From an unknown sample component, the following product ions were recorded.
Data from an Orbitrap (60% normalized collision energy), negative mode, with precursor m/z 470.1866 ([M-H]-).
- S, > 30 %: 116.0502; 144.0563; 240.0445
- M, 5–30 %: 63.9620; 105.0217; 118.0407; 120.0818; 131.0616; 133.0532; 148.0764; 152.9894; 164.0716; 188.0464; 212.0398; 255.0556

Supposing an [M-H]- ion, M works out to 470.1866 + 1.0073 = 471.1939 Da.
Accurate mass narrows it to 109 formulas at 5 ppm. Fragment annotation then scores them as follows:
C23H29N5O4S -0.3 ppm, 98%
C15H31ClFN9O3S -0.9 ppm, 99%
C19H33F3N3O3PS +1.4 ppm, 99%
C17H30N9O3PS +1.9 ppm, 100%
Result: C23H29N5O4S (-0.3 ppm, RDBE 12). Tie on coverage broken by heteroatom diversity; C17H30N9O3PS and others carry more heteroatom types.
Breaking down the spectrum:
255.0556 C9H11N4O3S-, loss of C14H17NO
240.0445 C9H10N3O3S-, loss of C14H18N2O
148.0764 C9H10NO-, loss of C14H18N4O3S
133.0532 C8H7NO-, loss of C15H21N4O3S
118.0407 C6H4N3-, loss of C17H24N2O4S
116.0502 C8H6N-, loss of C15H22N4O4S
63.9620 O2S-, loss of C23H28N5O2
Confirmed: C1CCC(C(=O)Nc2ccccc2CC)N(S(=O)(=O)c2ccc3c(c2)nnn3CCOC)C1 (C23H29N5O4S).
